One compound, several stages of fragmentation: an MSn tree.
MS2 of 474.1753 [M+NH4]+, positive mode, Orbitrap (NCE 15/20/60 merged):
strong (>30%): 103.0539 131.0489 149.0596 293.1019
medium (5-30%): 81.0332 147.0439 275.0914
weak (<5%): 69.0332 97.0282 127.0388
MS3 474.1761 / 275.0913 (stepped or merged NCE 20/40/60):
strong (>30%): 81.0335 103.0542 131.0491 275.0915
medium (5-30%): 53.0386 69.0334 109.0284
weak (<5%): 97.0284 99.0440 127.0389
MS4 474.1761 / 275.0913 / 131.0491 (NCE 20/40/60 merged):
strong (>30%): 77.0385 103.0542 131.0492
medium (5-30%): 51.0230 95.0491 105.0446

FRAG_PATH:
C24H28NO9+, minus C9H13NO4 gives C15H15O5+, minus C6H8O4 gives C9H7O+
Question: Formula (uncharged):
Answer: C24H24O9
Question: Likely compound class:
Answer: Cinnamic acid esters
Question: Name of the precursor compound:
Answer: 1-O-Cinnamoyl-6-O-p-coumaroyl-b-D-glucopyranose
Question: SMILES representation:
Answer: O=C(C=Cc1ccc(O)cc1)OCC1OC(OC(=O)C=Cc2ccccc2)C(O)C(O)C1O
